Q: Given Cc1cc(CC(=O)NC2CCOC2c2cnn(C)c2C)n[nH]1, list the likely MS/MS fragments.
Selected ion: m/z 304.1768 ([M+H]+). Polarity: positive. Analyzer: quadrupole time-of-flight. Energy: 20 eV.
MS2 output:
Mass | Relative intensity
:-: | :-:
95.061 | 6
123.056 | 12
147.091 | 3
152.119 | 9
164.119 | 100
165.103 | 4
182.130 | 42
190.097 | 4
208.109 | 51
257.140 | 5
274.167 | 5
286.167 | 30
304.178 | 4
Ion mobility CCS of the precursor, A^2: 165.9
